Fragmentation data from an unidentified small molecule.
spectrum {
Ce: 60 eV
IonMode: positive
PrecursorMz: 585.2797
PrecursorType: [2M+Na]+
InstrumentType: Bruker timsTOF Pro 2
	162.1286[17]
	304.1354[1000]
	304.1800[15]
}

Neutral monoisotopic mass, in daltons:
281.1449
Which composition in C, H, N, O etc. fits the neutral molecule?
C15H23NO2S
Canonical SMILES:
CSCC(C)(O)CNC(=O)C(C)(C)c1ccccc1
So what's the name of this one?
N-[2-hydroxy-2-methyl-3-(methylsulfanyl)propyl]-2-methyl-2-phenylpropanamide
